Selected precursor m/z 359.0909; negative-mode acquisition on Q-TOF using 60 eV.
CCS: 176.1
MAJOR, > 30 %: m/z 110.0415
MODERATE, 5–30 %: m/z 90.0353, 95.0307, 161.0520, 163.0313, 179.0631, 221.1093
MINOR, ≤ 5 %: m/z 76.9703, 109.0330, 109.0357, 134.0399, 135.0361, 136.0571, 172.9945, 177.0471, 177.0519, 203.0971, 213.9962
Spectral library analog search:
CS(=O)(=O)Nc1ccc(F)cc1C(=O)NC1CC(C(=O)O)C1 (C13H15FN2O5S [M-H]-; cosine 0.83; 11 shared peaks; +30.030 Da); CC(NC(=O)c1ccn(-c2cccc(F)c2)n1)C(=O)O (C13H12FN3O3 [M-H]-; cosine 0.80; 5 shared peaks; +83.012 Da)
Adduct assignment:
[M-H]-
Possible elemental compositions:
C15H21FN2O3S2 (+1.1 ppm), C15H21F5S2 (-6.4 ppm), C15H14ClFN8 (-8.9 ppm), C19H21O3PS (+9.1 ppm); 119 CHNOPSFCl formulas within 10 ppm
Formula:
C15H21FN2O3S2
Suggested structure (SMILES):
CC(C)C1CN(C(=O)c2cc(F)ccc2NS(C)(=O)=O)CCS1
